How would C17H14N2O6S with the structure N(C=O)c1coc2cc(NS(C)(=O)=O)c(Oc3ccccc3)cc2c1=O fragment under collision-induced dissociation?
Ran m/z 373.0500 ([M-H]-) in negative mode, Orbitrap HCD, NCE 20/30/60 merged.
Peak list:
63.9623|26 O2S-
78.9857|33 CH3O2S-
175.0274|26
190.0381|52
212.0714|31
250.0502|25 C15H8NO3-
251.0580|29
265.0611|184 C15H9N2O3-
267.0765|463 C15H11N2O3-
293.0558|23 C16H9N2O4-
294.0636|136 C16H10N2O4-
295.0710|999 C16H11N2O4-
373.0482|404 C17H13N2O6S-
